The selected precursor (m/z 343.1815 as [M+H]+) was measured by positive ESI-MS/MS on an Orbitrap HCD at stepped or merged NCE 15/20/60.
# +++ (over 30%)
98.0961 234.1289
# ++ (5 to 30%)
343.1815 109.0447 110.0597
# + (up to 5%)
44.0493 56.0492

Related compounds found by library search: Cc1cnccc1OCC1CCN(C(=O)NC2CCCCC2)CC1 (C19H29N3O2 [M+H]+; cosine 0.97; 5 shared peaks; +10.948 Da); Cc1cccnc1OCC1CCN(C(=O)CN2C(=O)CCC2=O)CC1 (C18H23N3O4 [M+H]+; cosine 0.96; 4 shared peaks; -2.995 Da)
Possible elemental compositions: C20H23FN2O2 (-0.4 ppm), C15H24ClFN6 (+2.1 ppm), C16H32Cl2O3 (+4.0 ppm), C15H32ClO4P (+4.5 ppm); 23 CHNOPSFCl formulas within 5 ppm
Chemical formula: C20H23FN2O2
Product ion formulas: 234.1289 C14H17FNO+; 110.0597 C6H8NO+; 109.0447 C7H6F+; 98.0961 C6H12N+
Substructure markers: 109.0447 = fluorobenzyl
Functional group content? amide, benzene ring, pyridine, piperidine, aryl fluoride
Write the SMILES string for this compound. Cc1cccnc1OCC1CCN(C(=O)Cc2ccc(F)cc2)CC1
